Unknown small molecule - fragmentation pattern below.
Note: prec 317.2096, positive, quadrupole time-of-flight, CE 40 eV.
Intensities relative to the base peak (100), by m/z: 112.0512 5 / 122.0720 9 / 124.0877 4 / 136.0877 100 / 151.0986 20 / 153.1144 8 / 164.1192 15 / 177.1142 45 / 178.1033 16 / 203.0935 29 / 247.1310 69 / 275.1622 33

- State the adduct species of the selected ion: [M+H]+
- PRECURSOR_FORMULA: C16H25N6O+
- Name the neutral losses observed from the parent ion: C3H6 (propene) to 275.1622
- Formula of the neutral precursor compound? C16H24N6O
- DBE: 8
- Structural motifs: piperidine, pyrimidine
- Translate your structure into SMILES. CCOc1cc(N2CCCC(c3nncn3C(C)C)C2)ncn1
- Compound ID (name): 4-ethoxy-6-{3-[4-(propan-2-yl)-4H-1,2,4-triazol-3-yl]piperidin-1-yl}pyrimidine
